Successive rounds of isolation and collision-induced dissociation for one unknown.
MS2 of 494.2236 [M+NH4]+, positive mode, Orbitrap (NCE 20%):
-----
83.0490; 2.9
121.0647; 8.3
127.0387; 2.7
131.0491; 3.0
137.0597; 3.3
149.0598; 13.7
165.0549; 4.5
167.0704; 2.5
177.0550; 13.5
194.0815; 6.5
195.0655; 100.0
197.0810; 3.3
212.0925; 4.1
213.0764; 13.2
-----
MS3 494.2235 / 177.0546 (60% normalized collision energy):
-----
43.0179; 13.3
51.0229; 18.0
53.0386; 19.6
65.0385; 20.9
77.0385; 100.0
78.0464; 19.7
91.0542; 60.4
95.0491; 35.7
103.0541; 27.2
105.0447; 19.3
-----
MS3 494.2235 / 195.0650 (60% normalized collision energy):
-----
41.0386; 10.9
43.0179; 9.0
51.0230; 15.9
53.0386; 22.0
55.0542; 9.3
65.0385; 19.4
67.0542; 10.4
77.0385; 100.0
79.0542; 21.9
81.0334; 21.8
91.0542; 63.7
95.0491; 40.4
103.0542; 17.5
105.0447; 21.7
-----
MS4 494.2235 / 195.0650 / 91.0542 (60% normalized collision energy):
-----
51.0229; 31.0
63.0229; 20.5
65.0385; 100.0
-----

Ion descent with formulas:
C21H36NO12+, minus C11H27NO9 gives C10H9O3+
C21H36NO12+, minus C11H25NO8 gives C10H11O4+, minus C3H4O4 gives C7H7+
FORMULA: C21H32O12
NP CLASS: Terpenoids / Monoterpenoids / Iridoids monoterpenoids
SMILES: CC(C)CC(=O)OC1OC=C(COC2OC(CO)C(O)C(O)C2O)C2C3OC3C(O)(CO)C12
NAME: Kanokoside A
REPORTED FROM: Valeriana officinalis, Valeriana fauriei
